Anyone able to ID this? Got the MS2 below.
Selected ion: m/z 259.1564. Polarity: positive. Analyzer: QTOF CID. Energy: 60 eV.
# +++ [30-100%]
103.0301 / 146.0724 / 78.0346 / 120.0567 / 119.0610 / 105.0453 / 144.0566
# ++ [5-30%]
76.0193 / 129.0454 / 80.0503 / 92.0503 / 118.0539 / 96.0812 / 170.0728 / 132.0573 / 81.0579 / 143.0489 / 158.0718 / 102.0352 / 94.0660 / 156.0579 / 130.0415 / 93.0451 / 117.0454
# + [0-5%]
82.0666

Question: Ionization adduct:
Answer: [M+H]+
Question: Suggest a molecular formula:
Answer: C14H18N4O
Question: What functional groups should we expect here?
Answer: tertiary amine; aniline nitrogen; nitrile; pyridine; piperidine; morpholine
Question: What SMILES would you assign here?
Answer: CN1CCC2OCCN(c3ncccc3C#N)C2C1
